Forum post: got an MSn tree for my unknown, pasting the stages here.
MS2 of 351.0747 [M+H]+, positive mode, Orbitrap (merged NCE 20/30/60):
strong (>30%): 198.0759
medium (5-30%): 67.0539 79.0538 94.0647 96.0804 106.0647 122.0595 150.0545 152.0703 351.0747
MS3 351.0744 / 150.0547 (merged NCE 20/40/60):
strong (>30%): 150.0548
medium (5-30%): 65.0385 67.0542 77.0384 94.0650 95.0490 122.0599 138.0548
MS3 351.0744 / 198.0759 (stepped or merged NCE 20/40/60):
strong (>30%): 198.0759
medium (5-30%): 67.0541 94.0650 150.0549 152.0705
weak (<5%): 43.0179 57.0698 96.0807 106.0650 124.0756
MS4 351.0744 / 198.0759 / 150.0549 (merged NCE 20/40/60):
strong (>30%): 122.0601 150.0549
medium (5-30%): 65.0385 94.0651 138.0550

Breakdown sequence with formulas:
C16H16ClN2O5+, minus C8H8ClNO3 gives C8H8NO2+
Elemental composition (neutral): C16H15ClN2O5. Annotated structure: O=C(Nc1cc2c(cc1Cl)OCO2)c1coc(C2CCOCC2)n1.
